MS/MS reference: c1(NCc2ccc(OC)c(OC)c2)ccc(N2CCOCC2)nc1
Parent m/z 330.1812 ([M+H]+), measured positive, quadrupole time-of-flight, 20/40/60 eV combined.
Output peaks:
peaks = [
    (106.051, 3),
    (107.052, 7, "C7H7O+"),
    (108.063, 5),
    (121.067, 6, "C8H9O+"),
    (133.065, 3),
    (134.072, 7, "C7H8N3+"),
    (135.080, 7),
    (151.076, 29),
    (179.106, 13),
    (286.156, 3),
    (330.183, 100)
]
